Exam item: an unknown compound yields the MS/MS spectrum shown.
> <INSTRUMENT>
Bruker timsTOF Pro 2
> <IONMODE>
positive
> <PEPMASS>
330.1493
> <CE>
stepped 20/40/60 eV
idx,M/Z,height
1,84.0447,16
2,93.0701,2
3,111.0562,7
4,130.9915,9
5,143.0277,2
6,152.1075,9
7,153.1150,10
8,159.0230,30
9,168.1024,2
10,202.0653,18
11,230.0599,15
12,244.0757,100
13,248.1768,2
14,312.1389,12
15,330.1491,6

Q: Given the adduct [M+H]+, what is the neutral mass? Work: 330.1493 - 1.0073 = 329.1420 Da.
48 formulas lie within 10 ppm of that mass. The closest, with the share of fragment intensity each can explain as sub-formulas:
C22H19NO2 +1.4 ppm, 92%
C14H20F5NO2 +1.8 ppm, 95%
C12H17F2N7O2 +2.6 ppm, 94%
C14H23N3O4S +3.3 ppm, 100%
Final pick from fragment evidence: C14H23N3O4S, at +3.3 ppm, RDBE 5.
Fragments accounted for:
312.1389 C14H22N3O3S+, loss of water (H2O)
244.0757 C9H14N3O3S+, loss of C5H10O
230.0599 C8H12N3O3S+, loss of C6H12O
202.0653 C7H12N3O2S+, loss of C7H12O2
153.1150 C9H15NO+, loss of C5H9N2O3S
152.1075 C9H14NO+, loss of C5H10N2O3S
130.9915 C3H3N2O2S+, loss of C11H21NO2
84.0447 C4H6NO+, loss of C10H18N2O3S
For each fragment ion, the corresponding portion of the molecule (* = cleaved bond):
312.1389 *C1CCCC1C1COCCN1S(=O)(=O)c1ccnn1CC
244.0757 *C1COCCN1S(=O)(=O)c1ccnn1CC
202.0653 *CCN(*)S(=O)(=O)c1ccnn1CC
153.1150 *C1CCCC1C1COCCN1*
Structure: CCn1nccc1S(=O)(=O)N1CCOCC1C1CCCC1O (C14H23N3O4S).
A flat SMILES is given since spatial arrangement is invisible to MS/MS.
